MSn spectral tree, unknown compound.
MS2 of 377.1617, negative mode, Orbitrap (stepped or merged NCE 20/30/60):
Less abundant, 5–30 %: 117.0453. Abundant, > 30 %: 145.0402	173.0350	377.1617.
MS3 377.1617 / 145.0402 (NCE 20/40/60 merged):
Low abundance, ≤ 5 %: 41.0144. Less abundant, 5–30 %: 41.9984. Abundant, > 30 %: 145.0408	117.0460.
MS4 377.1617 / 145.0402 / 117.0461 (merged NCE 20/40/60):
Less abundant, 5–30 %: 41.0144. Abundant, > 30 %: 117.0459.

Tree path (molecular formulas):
C21H21N4O3-, minus C13H16N2O2 gives C8H5N2O-, minus CO gives C7H5N2-
ADDUCT: [M-H]-
FORMULA: C21H22N4O3
SMILES: O=C(Cn1c(=O)[nH]c2ccccc21)N1CCCN(C(=O)c2ccccc2)CC1
